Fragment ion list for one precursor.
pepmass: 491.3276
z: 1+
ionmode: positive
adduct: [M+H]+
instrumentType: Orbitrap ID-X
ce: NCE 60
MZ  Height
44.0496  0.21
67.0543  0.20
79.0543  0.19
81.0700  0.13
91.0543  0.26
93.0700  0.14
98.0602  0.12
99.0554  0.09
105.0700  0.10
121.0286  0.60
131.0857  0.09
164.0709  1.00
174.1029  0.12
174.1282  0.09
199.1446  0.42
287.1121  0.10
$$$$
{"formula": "C31H42N2O3", "smiles": "CCC=CCC=CCC=CCC=CCC=CCC=CCCC(=O)NCCNC(=O)c1ccccc1O", "name": "Edasalonexent"}
